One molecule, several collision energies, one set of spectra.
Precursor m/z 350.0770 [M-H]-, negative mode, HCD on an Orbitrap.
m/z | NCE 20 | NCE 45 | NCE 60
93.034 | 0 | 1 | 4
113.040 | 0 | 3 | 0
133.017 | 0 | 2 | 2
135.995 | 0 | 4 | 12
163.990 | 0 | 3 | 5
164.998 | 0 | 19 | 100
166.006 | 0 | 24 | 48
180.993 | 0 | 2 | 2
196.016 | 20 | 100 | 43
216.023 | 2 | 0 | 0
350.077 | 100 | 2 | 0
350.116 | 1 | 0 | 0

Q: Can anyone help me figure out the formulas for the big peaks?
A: 196.016 C9H7ClNO2-; 166.006 C8H5ClNO-; 135.995 C7H3ClN-
Q: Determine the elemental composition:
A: C15H17ClF3NO3
Q: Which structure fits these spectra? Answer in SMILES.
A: COCc1cc(Cl)ccc1NC(=O)C1(C(F)(F)F)CCOCC1
